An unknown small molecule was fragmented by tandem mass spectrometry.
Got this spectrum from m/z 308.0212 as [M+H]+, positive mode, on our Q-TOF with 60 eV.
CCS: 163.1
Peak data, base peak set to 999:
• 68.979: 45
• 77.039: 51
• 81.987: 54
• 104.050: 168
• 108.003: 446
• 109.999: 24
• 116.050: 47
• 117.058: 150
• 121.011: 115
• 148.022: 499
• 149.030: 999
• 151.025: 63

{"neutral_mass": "307.0137", "precursor_ion": "C14H11FNO2S2+", "fragments": "149.030 C8H7NS+; 148.022 C8H6NS+; 121.011 C7H5S+; 108.003 C6H4S+; 77.039 C6H5+", "diagnostic_ions": "77.039 = phenyl", "formula": "C14H10FNO2S2", "rdbe": "10", "groups": "benzene ring, thiazole, aryl fluoride", "smiles": "O=S(=O)(Cc1nc2ccccc2s1)c1ccc(F)cc1", "name": "2-[(4-fluorobenzenesulfonyl)methyl]-1,3-benzothiazole"}
